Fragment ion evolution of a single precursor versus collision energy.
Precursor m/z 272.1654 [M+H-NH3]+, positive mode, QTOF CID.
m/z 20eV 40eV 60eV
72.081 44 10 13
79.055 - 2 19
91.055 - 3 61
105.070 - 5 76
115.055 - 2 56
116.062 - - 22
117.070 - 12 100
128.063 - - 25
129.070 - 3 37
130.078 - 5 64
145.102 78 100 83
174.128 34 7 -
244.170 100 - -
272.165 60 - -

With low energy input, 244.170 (C16H22NO+) is the prominent product ion; with high energy input, 117.070 (C9H9+) is.
fragments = 244.170 C16H22NO+, 174.128 C12H16N+, 145.102 C11H13+, 130.078 C10H10+, 129.070 C10H9+, 128.063 C10H8+, 117.070 C9H9+, 116.062 C9H8+
formula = C17H24N2O2
smiles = CC(C)(CNC(=O)Cc1ccc2c(c1)CCCC2)C(N)=O
